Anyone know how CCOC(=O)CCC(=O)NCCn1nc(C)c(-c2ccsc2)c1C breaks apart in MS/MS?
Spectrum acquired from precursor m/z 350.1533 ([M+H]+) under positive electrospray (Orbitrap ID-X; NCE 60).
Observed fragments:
s > 30 % at m/z 44.0495 [C2H6N+]	98.0599 [C5H8NO+]	126.0548 [C6H8NO2+].
m 5–30 % at m/z 55.0178 [C3H3O+]	55.0542 [C4H7+]	70.0650 [C4H8N+]	72.0443 [C3H6NO+]	100.0392 [C4H6NO2+]	101.0232 [C4H5O3+]	172.0971 [C8H14NO3+]	179.0638 [C9H11N2S+]	205.0796 [C11H13N2S+].
w ≤ 5 % at m/z 45.0335 [C2H5O+]	73.0283 [C3H5O2+]	144.0655 [C6H10NO3+].
